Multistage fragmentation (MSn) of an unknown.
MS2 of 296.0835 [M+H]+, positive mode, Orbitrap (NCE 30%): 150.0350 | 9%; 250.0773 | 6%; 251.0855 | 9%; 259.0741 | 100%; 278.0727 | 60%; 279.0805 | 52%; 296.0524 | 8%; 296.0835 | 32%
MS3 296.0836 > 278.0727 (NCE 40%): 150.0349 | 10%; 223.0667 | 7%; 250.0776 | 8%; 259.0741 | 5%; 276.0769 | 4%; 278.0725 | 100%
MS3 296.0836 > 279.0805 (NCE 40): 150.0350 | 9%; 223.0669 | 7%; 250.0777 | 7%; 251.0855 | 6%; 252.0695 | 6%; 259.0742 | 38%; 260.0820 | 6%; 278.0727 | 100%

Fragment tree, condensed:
C16H11FN3O2+ -(H2O)-> C16H9FN3O+
C16H11FN3O2+ -(HO)-> C16H10FN3O+
Which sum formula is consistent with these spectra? C16H10FN3O2. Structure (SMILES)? c1(O)[nH]c2ccc(F)cc2c1-c1[nH]c2ccccc2c1N=O. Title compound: 5'-fluoroindirubinoxime.
